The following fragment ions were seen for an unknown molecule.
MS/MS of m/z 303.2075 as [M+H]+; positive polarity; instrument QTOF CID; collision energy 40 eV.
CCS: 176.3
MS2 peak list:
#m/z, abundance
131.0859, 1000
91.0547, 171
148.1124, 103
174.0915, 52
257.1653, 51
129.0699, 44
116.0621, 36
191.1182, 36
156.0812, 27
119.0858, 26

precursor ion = C18H27N2O2+
diagnostic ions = 91.0547 = benzyl/tropylium
formula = C18H26N2O2
groups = urea, benzene ring
smiles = CCOC1CCCC1NC(=O)N1Cc2ccccc2CC1C
